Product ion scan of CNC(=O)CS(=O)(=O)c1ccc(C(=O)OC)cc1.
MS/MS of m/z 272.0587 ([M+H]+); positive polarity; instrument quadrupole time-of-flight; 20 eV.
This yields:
{"mz_array": [121.029,135.045,153.056,183.012,199.007,240.033,254.049,272.059],
 "intensity_array": [11,20,5,32,66,82,100,44],
 "label": ["C7H5O2+","C8H7O2+","","C8H7O3S+","C8H7O4S+","C10H10NO4S+","C11H12NO4S+","C11H14NO5S+"]}
CCS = 161.1
